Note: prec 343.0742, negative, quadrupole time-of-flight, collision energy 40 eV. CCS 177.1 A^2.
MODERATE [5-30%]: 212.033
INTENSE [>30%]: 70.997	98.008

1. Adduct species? [M-H]-
2. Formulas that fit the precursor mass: C18H17FN2S2 (-0.7 ppm), C15H15F3N2O2S (+2.5 ppm), C8H16F4N2O8 (-8.1 ppm); 109 CHNOPSFCl formulas within 10 ppm
3. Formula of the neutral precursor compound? C15H15F3N2O2S
4. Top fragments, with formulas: 212.033 C10H5F3NO-
5. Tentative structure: COCC(NC(=O)c1scnc1C)c1cccc(C(F)(F)F)c1
